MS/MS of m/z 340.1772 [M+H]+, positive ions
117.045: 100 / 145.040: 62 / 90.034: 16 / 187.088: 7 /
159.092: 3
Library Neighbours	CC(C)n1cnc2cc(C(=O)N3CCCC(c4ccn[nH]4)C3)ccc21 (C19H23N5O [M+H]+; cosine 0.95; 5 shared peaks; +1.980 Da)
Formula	C18H21N5O2
Rdbe	11
Smiles	Cc1nc(C2CCCN2C(=O)c2ccc3c(c2)ncn3C(C)C)no1
Instrument	Bruker timsTOF Pro 2
Collision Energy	60 eV
Ccs	186.8
